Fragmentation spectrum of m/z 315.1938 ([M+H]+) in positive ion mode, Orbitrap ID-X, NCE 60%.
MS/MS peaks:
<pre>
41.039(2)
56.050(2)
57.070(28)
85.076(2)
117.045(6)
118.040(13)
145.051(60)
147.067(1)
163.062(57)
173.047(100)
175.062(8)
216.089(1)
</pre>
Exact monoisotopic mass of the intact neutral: 314.1855. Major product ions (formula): 173.047 C8H5N4O+; 145.051 C7H5N4+; 57.070 C4H9+. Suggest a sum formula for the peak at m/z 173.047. C8H5N4O+. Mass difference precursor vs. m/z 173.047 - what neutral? C8H18N2. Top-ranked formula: C16H22N6O. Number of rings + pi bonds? 9. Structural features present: amide; tertiary amine; pyridine; piperazine. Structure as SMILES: CC(C)(C)N1CCN(C(=O)c2ccc(-c3nc[nH]n3)nc2)CC1.
